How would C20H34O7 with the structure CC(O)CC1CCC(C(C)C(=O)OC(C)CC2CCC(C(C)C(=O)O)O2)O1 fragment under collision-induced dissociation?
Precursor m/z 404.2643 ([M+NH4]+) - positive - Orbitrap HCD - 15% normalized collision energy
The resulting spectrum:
[(143.0706,109) <C7H11O3+>, (167.1070,176) <C10H15O2+>, (185.1176,764) <C10H17O3+>, (203.1281,999) <C10H19O4+>, (369.2276,171) <C20H33O6+>, (387.2384,749) <C20H35O7+>]
